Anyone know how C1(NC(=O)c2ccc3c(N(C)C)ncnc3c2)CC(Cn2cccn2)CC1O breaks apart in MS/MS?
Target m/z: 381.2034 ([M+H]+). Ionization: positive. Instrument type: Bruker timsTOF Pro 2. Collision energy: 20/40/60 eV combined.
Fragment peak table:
77.038=0.045 = C6H5+
79.054=0.066 = C6H7+
131.060=0.058 = C8H7N2+
143.060=0.091 = C9H7N2+
145.077=0.197 = C9H9N2+
157.064=0.082
171.060=0.226
172.087=0.249 = C10H10N3+
200.082=0.574 = C11H10N3O+
217.109=0.095 = C11H13N4O+
363.193=0.063 = C20H23N6O+
381.204=1.000 = C20H25N6O2+
Ion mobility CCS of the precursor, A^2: 195.2
